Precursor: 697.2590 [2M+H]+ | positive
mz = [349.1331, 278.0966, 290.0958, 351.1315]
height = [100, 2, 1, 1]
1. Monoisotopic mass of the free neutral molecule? 348.1256
2. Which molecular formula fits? C16H20N4O3S
3. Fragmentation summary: 349.1331 C16H21N4O3S+
4. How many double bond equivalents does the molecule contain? 9
5. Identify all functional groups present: amide; piperidine; thiophene
6. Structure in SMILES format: C1CN(C(=O)c2ccc(CNC(C)=O)s2)CCC1c1nc(C)no1
7. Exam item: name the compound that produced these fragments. N-({5-[4-(3-methyl-1,2,4-oxadiazol-5-yl)piperidine-1-carbonyl]thiophen-2-yl}methyl)acetamide
8. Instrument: Bruker timsTOF Pro 2
9. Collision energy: 20 eV
10. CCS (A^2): 253.6
